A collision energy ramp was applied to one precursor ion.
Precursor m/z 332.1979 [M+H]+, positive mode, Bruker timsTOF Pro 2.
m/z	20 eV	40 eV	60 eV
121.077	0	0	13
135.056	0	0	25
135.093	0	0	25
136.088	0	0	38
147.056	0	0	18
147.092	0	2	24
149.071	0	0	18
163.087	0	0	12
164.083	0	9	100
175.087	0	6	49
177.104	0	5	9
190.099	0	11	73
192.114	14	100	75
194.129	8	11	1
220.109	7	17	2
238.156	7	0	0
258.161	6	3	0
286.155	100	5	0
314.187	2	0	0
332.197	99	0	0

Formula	C18H25N3O3
Smiles	CCOC(=O)c1[nH]c(C2CCN(C(=O)C3CC=CC3)CC2)nc1C
